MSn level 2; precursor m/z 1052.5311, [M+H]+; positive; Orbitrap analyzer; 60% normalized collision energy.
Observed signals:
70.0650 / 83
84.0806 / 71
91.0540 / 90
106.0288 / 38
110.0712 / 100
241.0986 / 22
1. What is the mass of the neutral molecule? 1051.5240
2. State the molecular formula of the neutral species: C52H69N13O11
3. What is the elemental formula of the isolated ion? C52H70N13O11+
4. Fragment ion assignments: 110.0712 C5H8N3+; 106.0288 C6H4NO+; 91.0540 C7H7+; 84.0806 C5H10N+; 70.0650 C4H8N+
5. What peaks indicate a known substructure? 110.0712 = histidine immonium; 91.0540 = benzyl/tropylium; 70.0650 = pyrrolinium (proline/pyrrolidine immonium)
6. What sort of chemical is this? Amino acids, peptides, and analogues
7. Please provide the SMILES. CCC(C)C(NC(=O)C1CCCN1C(=O)C(Cc1cnc[nH]1)NC(=O)C(CCCCNC(=O)C(CCCN=C(N)N)NC(=O)OCc1ccccc1)NC(=O)C(Cc1ccc(O)cc1)NC(=O)c1cccnc1)C(=O)O
